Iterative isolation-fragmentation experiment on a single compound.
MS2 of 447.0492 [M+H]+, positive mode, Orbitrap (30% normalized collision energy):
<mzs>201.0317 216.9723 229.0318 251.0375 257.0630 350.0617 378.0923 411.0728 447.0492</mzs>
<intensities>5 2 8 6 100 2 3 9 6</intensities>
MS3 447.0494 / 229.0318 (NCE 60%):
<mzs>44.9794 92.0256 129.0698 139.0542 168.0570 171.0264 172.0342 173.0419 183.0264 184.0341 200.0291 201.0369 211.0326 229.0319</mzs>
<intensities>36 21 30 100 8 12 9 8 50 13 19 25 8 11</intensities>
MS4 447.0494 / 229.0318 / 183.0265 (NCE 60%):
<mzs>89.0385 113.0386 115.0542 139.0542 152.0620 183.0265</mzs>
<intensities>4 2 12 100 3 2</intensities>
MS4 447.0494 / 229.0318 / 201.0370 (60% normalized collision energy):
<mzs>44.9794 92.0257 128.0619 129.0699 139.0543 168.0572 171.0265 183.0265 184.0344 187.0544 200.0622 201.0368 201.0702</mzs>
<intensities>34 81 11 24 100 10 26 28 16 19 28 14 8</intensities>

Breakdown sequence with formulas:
C22H20ClO4S2+, minus C9H11ClO2S gives C13H9O2S+, minus CH2O2 gives C12H7S+
C22H20ClO4S2+, minus C9H11ClO2S gives C13H9O2S+, minus CO gives C12H9OS+
1. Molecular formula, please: C22H19ClO4S2
2. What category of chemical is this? Benzenoids > Benzene and substituted derivatives > Benzenesulfonyl compounds
3. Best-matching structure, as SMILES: CS(=O)(=O)c1ccc(C(=O)C2=C(Sc3ccccc3)C3CCC(C3)C2=O)c(Cl)c1
4. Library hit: Benzobicyclon
